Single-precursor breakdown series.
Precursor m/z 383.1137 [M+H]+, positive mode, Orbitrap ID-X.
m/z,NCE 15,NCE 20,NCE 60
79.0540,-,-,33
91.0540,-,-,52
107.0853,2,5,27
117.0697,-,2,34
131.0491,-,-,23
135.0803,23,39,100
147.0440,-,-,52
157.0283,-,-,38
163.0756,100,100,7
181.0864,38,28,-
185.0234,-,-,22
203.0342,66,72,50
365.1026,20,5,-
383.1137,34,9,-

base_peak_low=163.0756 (C10H11O2+); base_peak_high=135.0803 (C9H11O+)
fragments	365.1026 C21H17O6+, 203.0342 C11H7O4+, 185.0234 C11H5O3+, 181.0864 C10H13O3+, 163.0756 C10H11O2+, 157.0283 C10H5O2+, 147.0440 C9H7O2+, 135.0803 C9H11O+
formula	C21H18O7
class	Phenylpropanoids and polyketides > Coumarins and derivatives > Furanocoumarins
smiles	c12occc1cc1ccc(=O)oc1c2OCC1OC1(C)CC1C=C(C)C(=O)O1
name	2',3'-Epoxyindicolactone
